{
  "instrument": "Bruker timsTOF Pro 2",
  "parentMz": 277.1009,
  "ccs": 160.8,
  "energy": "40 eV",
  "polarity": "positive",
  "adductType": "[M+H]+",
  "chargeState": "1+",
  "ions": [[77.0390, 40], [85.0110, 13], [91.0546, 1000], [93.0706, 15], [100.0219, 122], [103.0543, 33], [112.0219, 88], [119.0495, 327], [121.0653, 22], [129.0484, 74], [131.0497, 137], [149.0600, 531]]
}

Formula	C14H16N2O2S
Smiles	Cc1ncsc1CNC(C)c1cccc2c1OCO2
